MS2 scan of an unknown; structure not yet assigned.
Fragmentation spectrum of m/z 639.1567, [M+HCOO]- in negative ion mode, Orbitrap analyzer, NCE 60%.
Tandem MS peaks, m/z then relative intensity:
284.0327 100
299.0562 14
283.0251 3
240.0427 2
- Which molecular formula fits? C27H30O15
- Can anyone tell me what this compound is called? Tectorigenin 7-O-xylosylglucoside
- SMILES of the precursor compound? COc1c(OC2OC(COC3OCC(O)C(O)C3O)C(O)C(O)C2O)cc2occ(-c3ccc(O)cc3)c(=O)c2c1O
- Most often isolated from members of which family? Fabaceae
